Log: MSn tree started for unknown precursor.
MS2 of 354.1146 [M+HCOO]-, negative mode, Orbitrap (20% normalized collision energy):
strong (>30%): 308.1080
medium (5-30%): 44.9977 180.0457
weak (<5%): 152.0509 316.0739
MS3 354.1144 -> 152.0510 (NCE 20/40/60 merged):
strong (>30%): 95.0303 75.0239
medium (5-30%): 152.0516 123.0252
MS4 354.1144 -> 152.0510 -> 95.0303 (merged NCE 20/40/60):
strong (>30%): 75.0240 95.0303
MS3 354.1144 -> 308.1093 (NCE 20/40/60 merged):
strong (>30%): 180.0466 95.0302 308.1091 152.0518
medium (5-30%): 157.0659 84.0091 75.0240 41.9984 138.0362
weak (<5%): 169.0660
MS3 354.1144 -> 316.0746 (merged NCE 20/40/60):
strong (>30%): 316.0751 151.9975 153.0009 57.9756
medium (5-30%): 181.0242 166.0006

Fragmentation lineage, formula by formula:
C20H17FNO4- -(CH2O2)-> C19H15FNO2-
C20H17FNO4- -(FH5N)-> C20H12O4-
Question: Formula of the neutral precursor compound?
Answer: C19H16FNO2
Question: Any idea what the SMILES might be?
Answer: O=C(NCC(O)c1cccc2ccccc12)c1cccc(F)c1
